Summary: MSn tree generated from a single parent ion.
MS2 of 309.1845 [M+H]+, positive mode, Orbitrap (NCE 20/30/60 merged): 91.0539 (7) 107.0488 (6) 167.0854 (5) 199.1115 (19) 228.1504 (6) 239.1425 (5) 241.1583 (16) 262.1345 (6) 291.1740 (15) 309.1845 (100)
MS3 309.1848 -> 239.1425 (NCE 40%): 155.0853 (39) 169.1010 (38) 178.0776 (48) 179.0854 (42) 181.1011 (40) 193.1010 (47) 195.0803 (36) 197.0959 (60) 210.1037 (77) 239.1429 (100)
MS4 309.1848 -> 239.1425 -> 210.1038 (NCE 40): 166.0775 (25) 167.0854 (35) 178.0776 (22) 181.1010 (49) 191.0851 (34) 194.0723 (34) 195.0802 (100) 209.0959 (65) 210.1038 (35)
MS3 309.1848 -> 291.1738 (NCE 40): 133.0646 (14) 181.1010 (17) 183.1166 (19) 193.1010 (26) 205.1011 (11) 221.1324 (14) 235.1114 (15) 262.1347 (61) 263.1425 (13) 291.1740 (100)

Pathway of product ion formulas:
C21H25O2+ -(C4H6O)-> C17H19O+ -(C2H5)-> C15H14O+
C21H25O2+ -(H2O)-> C21H23O+
{"formula": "C21H24O2", "class": "Steroids and steroid derivatives / Estrane steroids", "name": "Gestrinone", "smiles": "C#CC1(O)CCC2C3CCC4=CC(=O)CCC4=C3C=CC21CC"}
